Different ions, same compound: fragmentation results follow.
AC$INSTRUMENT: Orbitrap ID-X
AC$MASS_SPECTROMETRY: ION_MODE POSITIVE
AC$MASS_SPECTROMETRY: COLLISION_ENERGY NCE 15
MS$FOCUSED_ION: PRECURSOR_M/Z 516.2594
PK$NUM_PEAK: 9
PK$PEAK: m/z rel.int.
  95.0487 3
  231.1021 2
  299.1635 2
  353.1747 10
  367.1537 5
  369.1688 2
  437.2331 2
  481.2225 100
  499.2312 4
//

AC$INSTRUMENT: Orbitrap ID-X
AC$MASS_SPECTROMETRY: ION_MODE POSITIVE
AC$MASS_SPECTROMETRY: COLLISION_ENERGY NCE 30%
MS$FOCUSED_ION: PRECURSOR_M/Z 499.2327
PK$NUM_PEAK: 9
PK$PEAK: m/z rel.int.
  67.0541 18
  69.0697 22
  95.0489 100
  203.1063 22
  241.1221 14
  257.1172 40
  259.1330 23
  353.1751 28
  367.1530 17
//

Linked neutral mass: 498.2256 from 516.2594 as [M+NH4]+, 498.2254 from 499.2327 as [M+H]+
{"formula": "C28H34O8", "fragments": "from the [M+H]+ precursor, 353.1751 C22H25O4+, 259.1330 C16H19O3+, 257.1172 C16H17O3+, 95.0489 C6H7O+, 69.0697 C5H9+", "class": "Organoheterocyclic compounds / Dihydrofurans", "np_class": "Polyketides > Aromatic polyketides > Sorbicilinoids", "smiles": "CC=CC=CC(O)=C1C(=O)C2(C)C(=O)C(C)(O)C1C(C1(C)OC(=O)C(C)=C1O)C2C(=O)CCC=CC", "name": "Dihydrotrichotetronine", "reported_from": "Trichoderma citrinoviride"}
